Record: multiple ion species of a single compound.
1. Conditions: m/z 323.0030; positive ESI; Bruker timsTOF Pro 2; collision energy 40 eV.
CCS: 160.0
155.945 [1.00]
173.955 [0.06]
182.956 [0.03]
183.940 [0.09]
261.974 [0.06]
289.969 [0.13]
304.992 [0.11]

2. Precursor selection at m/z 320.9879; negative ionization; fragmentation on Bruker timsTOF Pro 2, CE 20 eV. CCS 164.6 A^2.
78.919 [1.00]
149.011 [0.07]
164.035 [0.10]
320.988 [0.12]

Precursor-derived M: 321.9957 from 323.0030 as [M+H]+, 321.9952 from 320.9879 as [M-H]-.
Formula	C13H11BrN2O3
Fragments	from the [M+H]+ precursor, 304.992 C13H10BrN2O2+; 289.969 C12H7BrN2O2+; 261.974 C11H7BrN2O+; 183.940 C6H3BrNO+; 155.945 C5H3BrN+
Smiles	COc1ccc(O)c(NC(=O)c2ncccc2Br)c1
